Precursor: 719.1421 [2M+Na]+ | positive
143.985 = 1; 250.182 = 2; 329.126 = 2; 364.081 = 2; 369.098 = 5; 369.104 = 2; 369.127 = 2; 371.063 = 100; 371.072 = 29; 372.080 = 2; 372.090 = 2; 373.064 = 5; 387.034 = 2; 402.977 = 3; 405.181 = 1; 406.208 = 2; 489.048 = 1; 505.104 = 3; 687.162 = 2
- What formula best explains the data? C14H15F3N2O3S
- rdbe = 7
- Instrument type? Bruker timsTOF Pro 2
- Which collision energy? 20 eV
- Collision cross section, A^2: 247.9
